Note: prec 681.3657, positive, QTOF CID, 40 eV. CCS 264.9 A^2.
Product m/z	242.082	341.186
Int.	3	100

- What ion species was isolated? [2M+H]+
- what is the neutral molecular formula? C20H24N2O3
- What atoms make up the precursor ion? C40H49N4O6+
- Major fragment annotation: 341.186 C20H25N2O3+, 242.082 C14H12NO3+
- Groups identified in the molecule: amide, benzene ring, piperidine, furan
- Annotated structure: Cc1cc(C(=O)N2CCCC(C)C2)ccc1NC(=O)c1occc1C
